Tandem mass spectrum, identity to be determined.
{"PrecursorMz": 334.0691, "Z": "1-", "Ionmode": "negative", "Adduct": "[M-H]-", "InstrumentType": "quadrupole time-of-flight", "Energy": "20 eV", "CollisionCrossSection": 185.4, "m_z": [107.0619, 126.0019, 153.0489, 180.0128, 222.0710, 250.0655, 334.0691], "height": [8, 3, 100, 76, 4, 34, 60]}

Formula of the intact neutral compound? C15H17N3O2S2
Structure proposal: CSCc1ccnc(NC(=O)C(C)NC(=O)c2cccs2)c1
